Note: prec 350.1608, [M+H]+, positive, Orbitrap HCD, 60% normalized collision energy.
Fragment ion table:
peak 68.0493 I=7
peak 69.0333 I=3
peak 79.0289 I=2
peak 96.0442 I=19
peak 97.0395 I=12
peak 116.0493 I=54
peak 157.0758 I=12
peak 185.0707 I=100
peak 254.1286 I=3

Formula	C19H19N5O2
Smiles	Cn1nc(-c2ccccc2)cc1C(=O)N1CCC(Oc2ccncn2)C1
